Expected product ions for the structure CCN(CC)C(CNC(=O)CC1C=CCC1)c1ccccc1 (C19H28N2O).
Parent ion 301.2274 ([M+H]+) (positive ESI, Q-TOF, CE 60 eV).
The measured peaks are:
strong (>30%): 67.0544 103.0546 120.0813
medium (5-30%): 65.0388 77.0386 79.0543 81.0701 91.0547 93.0700 118.0655 128.0501
weak (<5%): 74.0966
Collision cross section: 175.8
